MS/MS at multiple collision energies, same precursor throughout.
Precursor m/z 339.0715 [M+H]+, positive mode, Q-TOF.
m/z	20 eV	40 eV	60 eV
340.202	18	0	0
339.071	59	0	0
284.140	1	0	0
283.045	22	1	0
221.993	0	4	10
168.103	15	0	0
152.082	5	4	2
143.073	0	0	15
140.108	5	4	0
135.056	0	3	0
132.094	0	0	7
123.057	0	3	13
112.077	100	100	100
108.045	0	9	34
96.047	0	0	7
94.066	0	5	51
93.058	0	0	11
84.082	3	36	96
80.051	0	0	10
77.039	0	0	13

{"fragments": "283.045 C12H16BrN2O+; 168.103 C9H14NO2+; 143.073 C10H9N+; 123.057 C6H7N2O+; 112.077 C6H10NO+; 108.045 C6H6NO+; 94.066 C6H8N+; 93.058 C6H7N+", "formula": "C15H19BrN2O2", "smiles": "CCC(=O)N1CCC(C(=O)Nc2ccc(Br)cc2)CC1"}
